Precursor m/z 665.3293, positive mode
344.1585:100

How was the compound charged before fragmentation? [2M+Na]+. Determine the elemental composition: C16H23N3O4. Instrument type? Bruker timsTOF Pro 2. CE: 20/40/60 eV combined. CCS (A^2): 252.7.
